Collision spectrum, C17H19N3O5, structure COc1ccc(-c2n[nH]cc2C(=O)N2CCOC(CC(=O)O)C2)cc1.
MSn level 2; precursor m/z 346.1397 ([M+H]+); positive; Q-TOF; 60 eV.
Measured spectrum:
146.061|100%;174.056|76%;158.048|57%;201.066|57%;186.043|35%;77.038|14%;145.066|13%;119.049|10%;131.037|9%;130.053|7%;158.061|7%;107.049|7%;103.042|6%;91.054|6%;108.056|6%;160.040|5%
Collision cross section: 180.7
